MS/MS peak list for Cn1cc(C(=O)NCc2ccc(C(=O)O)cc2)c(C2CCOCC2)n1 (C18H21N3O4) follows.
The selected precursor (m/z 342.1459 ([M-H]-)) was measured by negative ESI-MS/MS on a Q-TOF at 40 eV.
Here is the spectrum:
+++, 30-100%: 117.046 [C7H5N2-] 158.063 [C10H8NO-] | ++, 5-30%: 80.050 106.043 [C5H4N3-] 133.076 [C8H9N2-] 158.057 163.089 [C9H11N2O-] 208.110 [C10H14N3O2-]
CCS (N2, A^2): 200.4
